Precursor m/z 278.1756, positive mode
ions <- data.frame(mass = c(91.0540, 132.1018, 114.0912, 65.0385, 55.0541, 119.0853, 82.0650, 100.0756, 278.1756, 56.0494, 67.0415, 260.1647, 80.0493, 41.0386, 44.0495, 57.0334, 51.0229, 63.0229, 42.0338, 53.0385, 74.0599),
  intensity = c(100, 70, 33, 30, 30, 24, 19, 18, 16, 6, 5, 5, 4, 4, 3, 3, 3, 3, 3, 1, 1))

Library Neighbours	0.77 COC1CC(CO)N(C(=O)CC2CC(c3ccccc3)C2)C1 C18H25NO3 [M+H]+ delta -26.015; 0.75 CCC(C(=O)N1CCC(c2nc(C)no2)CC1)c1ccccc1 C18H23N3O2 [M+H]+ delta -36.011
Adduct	[M+H]+
Candidate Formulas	C9H23N7OS (-0.6 ppm), C16H23NO3 (+1.9 ppm), C13H24FNO4 (-2.2 ppm), C14H25F2NS (+2.7 ppm), C11H24ClN5O (+5.0 ppm)
Formula	C16H23NO3
Fragments	132.1018 C6H14NO2+; 114.0912 C6H12NO+; 91.0540 C7H7+
Smiles	CCC(C(=O)N1CC(OC)CC1CO)c1ccccc1
Instrument	Orbitrap ID-X, MSn scans merged into one pseudo-MS2
Collision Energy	merged NCE 20/30/40/60
